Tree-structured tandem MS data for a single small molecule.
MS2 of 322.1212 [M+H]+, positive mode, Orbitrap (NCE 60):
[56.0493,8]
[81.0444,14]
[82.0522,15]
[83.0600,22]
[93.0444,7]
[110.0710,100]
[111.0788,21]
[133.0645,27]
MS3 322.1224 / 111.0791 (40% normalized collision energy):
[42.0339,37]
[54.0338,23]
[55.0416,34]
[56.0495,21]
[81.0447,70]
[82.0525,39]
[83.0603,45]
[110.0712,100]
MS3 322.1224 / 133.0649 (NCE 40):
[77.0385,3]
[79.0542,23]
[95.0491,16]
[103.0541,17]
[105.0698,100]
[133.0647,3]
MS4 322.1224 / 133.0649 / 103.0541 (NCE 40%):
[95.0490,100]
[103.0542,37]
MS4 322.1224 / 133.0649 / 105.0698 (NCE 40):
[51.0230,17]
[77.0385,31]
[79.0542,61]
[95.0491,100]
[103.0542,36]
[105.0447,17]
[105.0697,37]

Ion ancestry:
C15H20N3O3S+, minus C10H11O3S gives C5H9N3+
C15H20N3O3S+, minus C6H11N3O2S gives C9H9O+, minus CH2O gives C8H7+
C15H20N3O3S+, minus C6H11N3O2S gives C9H9O+, minus CO gives C8H9+
FORMULA: C15H19N3O3S
SMILES: CN(c1ccn(C)n1)S(=O)(=O)c1ccc2c(c1)CC(C)(C)O2
